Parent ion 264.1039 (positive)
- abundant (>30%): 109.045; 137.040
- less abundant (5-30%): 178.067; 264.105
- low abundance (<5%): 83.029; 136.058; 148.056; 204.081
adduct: [M+H-CH3OH]+
candidate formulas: C9H22N5O2PS (-1.2 ppm), C15H18FNO4 (+2.9 ppm), C11H17N7OS (+4.4 ppm), C16H19F2NS (+7.5 ppm), C8H15F2N7O3 (+8.1 ppm); 26 CHNOPSFCl formulas within 10 ppm
formula: C15H18FNO4
groups: carboxylic acid, amide, methoxy, benzene ring, pyrrolidine, aryl fluoride
smiles: COCC1(C(=O)O)CCCN1C(=O)c1cccc(F)c1C
instrument: Bruker timsTOF Pro 2
collision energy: 40 eV
ccs: 152.4
